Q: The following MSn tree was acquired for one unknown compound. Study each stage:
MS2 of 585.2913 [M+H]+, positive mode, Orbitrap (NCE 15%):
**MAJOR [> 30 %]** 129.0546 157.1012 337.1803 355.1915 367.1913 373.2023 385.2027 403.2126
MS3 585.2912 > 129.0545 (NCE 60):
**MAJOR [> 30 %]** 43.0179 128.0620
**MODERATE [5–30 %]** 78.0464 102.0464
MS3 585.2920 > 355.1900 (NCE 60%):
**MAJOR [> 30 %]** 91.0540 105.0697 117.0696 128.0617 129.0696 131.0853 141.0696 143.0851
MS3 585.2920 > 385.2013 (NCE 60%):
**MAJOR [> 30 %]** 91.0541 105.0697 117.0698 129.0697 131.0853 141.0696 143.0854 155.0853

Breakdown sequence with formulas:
C29H45O12+ -(C23H36O9)-> C6H9O3+
C29H45O12+ -(C7H18O8)-> C22H27O4+
C29H45O12+ -(C6H16O7)-> C23H29O5+
- What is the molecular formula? C29H44O12
- What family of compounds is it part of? Lipids and lipid-like molecules > Steroids and steroid derivatives > Steroid lactones
- NP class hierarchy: Terpenoids > Steroids
- What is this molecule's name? ouabain
- Canonical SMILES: CC1OC(OC2CC(O)C3(CO)C4C(O)CC5(C)C(C6=CC(=O)OC6)CCC5(O)C4CCC3(O)C2)C(O)C(O)C1O
- Family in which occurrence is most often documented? Apocynaceae
